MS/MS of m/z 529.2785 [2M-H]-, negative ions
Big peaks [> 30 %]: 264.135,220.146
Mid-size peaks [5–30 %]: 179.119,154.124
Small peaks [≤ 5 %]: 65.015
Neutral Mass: 265.1426
Formula: C13H19N3O3
Fragments: 264.135 C13H18N3O3-; 220.146 C12H18N3O-; 154.124 C9H16NO-
Name: 3-(1-methylcycloheptaneamido)-1H-pyrazole-5-carboxylic acid
Smiles: C1CCCC(C)(C(=O)Nc2cc(C(=O)O)[nH]n2)CC1
Instrument: Bruker timsTOF Pro 2
Collision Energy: 40 eV
Ccs: 247.9
